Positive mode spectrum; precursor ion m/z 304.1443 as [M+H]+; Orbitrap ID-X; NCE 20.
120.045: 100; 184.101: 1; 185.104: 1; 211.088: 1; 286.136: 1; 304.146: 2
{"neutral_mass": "303.1372", "formula": "C19H17N3O", "smiles": "Nc1ccccc1C(=O)Nc1ccc(Nc2ccccc2)cc1"}
